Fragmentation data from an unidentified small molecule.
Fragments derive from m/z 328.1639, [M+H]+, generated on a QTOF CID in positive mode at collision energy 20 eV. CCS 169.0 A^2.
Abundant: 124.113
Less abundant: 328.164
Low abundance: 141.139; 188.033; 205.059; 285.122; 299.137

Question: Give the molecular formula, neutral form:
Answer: C16H20F3N3O
Question: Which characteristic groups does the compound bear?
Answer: amide, primary amine, pyridine, trifluoromethyl
Question: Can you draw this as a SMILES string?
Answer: NC1CC12CCC(NC(=O)Cc1cccc(C(F)(F)F)n1)CC2
